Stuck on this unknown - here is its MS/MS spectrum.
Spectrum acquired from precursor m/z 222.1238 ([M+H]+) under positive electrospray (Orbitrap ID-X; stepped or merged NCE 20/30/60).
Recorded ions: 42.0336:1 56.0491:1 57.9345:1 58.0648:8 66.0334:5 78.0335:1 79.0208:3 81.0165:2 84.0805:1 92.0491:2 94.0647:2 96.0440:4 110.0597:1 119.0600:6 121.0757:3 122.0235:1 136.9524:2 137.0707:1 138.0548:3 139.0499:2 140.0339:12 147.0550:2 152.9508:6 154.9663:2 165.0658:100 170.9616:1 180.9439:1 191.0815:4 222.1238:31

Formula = C11H15N3O2
Smiles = CN1CCN(c2cc(C(=O)O)ccn2)CC1
